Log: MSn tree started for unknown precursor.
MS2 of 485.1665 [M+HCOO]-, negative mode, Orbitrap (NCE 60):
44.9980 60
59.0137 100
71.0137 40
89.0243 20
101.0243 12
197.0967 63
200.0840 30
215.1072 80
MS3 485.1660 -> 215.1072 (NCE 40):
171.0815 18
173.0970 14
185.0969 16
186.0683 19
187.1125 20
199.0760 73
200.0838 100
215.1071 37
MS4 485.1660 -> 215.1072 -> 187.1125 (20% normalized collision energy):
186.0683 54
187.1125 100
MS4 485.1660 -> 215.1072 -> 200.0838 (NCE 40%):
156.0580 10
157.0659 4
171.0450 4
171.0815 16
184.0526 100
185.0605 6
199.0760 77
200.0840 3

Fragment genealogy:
C22H29O12- -(C8H14O10)-> C14H15O2- -(CO)-> C13H15O-
C22H29O12- -(C8H14O10)-> C14H15O2- -(CH3)-> C13H12O2-
1. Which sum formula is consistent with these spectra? C21H28O10
2. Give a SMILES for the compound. CC1=C2C(=O)C=C(COC3OC(CO)C(O)C(O)C3O)C2C2OC(=O)C(C)C2C(O)C1
3. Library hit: Cichorioside B
